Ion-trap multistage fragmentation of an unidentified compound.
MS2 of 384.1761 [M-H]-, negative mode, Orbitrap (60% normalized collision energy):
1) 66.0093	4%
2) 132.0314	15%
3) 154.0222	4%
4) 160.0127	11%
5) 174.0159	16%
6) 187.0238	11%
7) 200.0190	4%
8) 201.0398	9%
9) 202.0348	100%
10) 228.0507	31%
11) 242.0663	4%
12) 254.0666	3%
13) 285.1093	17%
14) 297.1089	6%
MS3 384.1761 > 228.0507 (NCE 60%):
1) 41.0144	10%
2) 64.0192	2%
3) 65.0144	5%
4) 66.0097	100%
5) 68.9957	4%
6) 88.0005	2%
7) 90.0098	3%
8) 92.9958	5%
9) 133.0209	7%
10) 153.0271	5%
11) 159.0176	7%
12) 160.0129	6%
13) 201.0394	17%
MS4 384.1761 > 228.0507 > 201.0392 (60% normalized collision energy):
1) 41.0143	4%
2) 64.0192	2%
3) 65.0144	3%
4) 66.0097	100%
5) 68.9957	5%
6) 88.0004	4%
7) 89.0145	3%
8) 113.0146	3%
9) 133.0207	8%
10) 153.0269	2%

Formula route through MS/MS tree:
C16H21F3N7O- -(C8H16N2O)-> C8H5F3N5- -(CHN)-> C7H4F3N4-
Which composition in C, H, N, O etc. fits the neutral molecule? C16H22F3N7O. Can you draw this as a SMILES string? CCCNC(=O)CN1CCC(Nc2cc(C(F)(F)F)nc3ncnn23)CC1.
